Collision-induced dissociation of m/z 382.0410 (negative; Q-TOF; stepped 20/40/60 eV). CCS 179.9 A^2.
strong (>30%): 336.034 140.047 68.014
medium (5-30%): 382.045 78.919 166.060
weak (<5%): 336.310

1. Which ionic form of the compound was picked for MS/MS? [M+HCOO]-
2. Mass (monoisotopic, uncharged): 337.0426
3. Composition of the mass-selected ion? C15H17BrN3O4-
4. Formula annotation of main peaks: 336.034 C14H15BrN3O2-; 166.060 C7H8N3O2-; 140.047 C5H6N3O2-; 78.919 Br-; 68.014 C3H2NO-
5. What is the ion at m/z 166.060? C7H8N3O2-
6. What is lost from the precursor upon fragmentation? CH2O2 (formic acid from the adduct) to 336.034
7. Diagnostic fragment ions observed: 78.919 = bromide
8. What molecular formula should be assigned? C14H16BrN3O2
9. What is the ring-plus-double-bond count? 8
10. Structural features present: urea, benzene ring, aryl bromide
11. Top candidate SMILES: CC(Cc1ccc(Br)cc1)NC(=O)NCc1ccon1
